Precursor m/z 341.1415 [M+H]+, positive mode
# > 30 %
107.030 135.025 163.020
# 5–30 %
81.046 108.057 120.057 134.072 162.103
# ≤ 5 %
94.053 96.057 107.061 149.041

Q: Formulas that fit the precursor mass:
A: C20H21ClN2O (-0.1 ppm), C18H17FN4O2 (+2.0 ppm), C17H25ClN2OS (-10.0 ppm); 63 CHNOPSFCl formulas within 10 ppm
Q: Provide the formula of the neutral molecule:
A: C18H17FN4O2
Q: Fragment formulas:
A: 163.020 C9H4FO2+, 135.025 C8H4FO+, 107.030 C7H4F+
Q: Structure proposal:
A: O=C(NC1CCCN(c2cccnn2)C1)c1cc(F)cc2ccoc12
Q: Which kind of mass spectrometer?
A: Bruker timsTOF Pro 2
Q: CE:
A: 60 eV
Q: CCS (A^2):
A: 176.5
